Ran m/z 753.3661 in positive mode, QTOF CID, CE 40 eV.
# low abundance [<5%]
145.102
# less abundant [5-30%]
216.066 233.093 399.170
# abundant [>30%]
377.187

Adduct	[2M+H]+
Formula	C23H24N2O3
Fragments	377.187 C23H25N2O3+; 233.093 C12H13N2O3+; 216.066 C12H10NO3+
Rdbe	13
Groups	amide; imide; benzene ring
Smiles	O=C(NCC1(c2ccccc2)CCC1)c1ccc(CN2C(=O)CCC2=O)cc1
